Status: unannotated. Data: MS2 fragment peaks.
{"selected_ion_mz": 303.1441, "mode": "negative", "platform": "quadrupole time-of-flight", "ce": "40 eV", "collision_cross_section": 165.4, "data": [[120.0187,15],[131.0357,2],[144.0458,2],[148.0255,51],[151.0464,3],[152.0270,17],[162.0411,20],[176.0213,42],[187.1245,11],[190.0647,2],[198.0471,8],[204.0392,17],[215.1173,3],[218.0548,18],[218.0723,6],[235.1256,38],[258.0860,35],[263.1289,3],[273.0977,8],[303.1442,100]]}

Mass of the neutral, [M-H]- basis: 303.1441 + 1.0073 = 304.1514 Da
Even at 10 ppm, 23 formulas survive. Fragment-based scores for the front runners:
C13H19F3N4O +0.9 ppm, 71%
C15H23ClF2N2 -1.3 ppm, 59%
C11H16N10O +1.7 ppm, 62%
Top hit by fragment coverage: C13H19F3N4O [+0.9 ppm, RDBE 5]
Interpreting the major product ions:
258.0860 C11H11F3N3O-, loss of dimethylamine or ethylamine (C2H7N)
218.0548 C8H7F3N3O-, loss of C5H11N
204.0392 C7H5F3N3O-, loss of C6H13N
176.0213 C6H3F3N2O-, loss of C7H15N2
152.0270 C6H3FN3O-, loss of C7H15F2N
148.0255 C5H3F3N2-, loss of C8H15N2O
120.0187 C5H2N3O-, loss of C8H16F3N
Give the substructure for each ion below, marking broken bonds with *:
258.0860 *C1CCCN(C(=O)c2c(C(F)(F)F)n[nH]c2C)C1
176.0213 *C(=O)c1c(C(F)(F)F)n[nH]c1C
148.0255 *c1c(C(F)(F)F)n[nH]c1C
What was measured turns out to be Cc1[nH]nc(C(F)(F)F)c1C(=O)N1CCCC(N(C)C)C1, i.e. C13H19F3N4O.
